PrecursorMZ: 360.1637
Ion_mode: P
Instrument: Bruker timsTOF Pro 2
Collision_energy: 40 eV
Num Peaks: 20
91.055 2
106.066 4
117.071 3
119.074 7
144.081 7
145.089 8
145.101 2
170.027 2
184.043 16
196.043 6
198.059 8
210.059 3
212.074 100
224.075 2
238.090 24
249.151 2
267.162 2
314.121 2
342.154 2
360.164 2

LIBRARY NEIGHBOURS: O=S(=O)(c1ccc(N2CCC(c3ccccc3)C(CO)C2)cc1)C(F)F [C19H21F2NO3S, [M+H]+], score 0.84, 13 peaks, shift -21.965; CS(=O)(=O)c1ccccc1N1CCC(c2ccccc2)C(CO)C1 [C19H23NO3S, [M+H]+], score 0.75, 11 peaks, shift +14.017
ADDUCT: [M+H]+
FORMULA: C20H25NO3S
SMILES: CCS(=O)(=O)c1ccc(N2CCC(c3ccccc3)C(CO)C2)cc1
